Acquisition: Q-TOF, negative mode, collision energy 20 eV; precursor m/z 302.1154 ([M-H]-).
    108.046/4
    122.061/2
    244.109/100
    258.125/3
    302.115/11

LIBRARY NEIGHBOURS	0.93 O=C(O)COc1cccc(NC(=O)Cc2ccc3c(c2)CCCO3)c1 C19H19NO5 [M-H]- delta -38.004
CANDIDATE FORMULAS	C16H13N7 (-1.9 ppm), C15H17N3O4 (+2.5 ppm), C15H17F4NO (-6.4 ppm); 36 CHNOPSFCl formulas within 10 ppm
FORMULA	C15H17N3O4
FRAGMENTS	244.109 C13H14N3O2-; 108.046 C6H6NO-
SMILES	n1c(CC(=O)Nc2cccc(OCC(=O)O)c2)ccn1CC
